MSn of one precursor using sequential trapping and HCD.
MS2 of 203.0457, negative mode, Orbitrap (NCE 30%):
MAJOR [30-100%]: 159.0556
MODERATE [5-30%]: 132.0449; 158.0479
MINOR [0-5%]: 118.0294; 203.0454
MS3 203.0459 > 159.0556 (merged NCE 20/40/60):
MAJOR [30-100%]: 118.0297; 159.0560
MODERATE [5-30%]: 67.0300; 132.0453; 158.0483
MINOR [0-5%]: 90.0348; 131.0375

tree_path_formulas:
C10H7N2O3- -(CO2)-> C9H7N2O-
- Fragmented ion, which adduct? [M-H]-
- What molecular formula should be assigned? C10H8N2O3
- Best-matching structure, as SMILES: c1(-n2ccnc2)ccc(O)c(C(=O)O)c1
